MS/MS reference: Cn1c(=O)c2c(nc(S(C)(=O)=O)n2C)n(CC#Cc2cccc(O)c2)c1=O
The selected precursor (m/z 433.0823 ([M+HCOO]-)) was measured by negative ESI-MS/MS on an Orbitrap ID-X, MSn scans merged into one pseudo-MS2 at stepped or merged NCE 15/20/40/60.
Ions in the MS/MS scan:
mass/charge | 43.0077 | 44.9980 | 122.0360 | 131.0502 | 136.0516 | 177.0416 | 178.0495 | 179.0573 | 192.0650 | 193.0727 | 200.0132 | 251.0693 | 257.0343 | 266.0926 | 308.0904 | 323.1138 | 387.0752
Height | 21 | 21 | 64 | 47 | 61 | 39 | 118 | 485 | 24 | 190 | 93 | 27 | 272 | 57 | 51 | 458 | 1000
